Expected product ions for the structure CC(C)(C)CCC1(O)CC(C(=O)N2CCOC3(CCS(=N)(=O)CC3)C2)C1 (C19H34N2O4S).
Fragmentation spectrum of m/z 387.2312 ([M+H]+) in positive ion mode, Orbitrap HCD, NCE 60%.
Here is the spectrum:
BEGIN PEAKS
mz=57.070 int=100 [C4H9+]
mz=81.069 int=95 [C6H9+]
mz=95.049 int=75 [C6H7O+]
mz=95.085 int=41 [C7H11+]
mz=109.064 int=35 [C7H9O+]
mz=165.127 int=36 [C11H17O+]
END PEAKS
